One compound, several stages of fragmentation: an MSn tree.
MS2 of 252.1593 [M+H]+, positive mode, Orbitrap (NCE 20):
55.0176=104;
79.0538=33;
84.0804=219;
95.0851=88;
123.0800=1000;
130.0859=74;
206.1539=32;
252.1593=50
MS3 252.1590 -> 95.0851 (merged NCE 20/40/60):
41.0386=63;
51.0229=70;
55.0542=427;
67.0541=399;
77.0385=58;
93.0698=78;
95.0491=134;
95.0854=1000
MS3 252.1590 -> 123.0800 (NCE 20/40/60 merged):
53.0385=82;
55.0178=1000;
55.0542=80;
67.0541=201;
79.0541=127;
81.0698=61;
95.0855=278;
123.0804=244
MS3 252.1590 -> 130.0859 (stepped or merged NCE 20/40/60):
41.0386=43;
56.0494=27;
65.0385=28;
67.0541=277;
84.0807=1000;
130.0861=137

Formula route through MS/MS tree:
C14H22NO3+ -(C7H11NO3)-> C7H11+
C14H22NO3+ -(C6H11NO2)-> C8H11O+
C14H22NO3+ -(C8H10O)-> C6H12NO2+
FORMULA	C14H21NO3
SMILES	O=C(NC1(C(=O)O)CCCC1)C1CC12CCCC2
